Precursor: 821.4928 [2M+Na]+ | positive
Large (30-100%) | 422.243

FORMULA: C23H33N3O3
RDBE: 9
INSTRUMENT: Bruker timsTOF Pro 2
COLLISION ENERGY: 20/40/60 eV combined
CCS: 284.2
